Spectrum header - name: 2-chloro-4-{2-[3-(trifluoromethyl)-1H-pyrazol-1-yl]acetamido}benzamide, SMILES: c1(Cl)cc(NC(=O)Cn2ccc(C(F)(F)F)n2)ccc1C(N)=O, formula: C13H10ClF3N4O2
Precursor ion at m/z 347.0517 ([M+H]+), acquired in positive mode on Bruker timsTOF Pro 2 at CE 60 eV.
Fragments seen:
79.0290=0.22 <C4H3N2+>;
98.9998=0.17;
99.0354=0.34 <C4H4FN2+>;
101.0198=0.59;
102.0151=0.18 <C4H2F2N+>;
102.0343=0.26 <C7H4N+>;
126.0107=0.27 <C6H5ClN+>;
129.0263=0.20 <C5H3F2N2+>;
138.0106=0.16 <C7H5ClN+>;
140.0266=0.20;
149.0325=1.00 <C5H4F3N2+>;
154.0057=0.48 <C7H5ClNO+>;
166.0061=0.48;
179.9850=0.18 <C8H3ClNO2+>
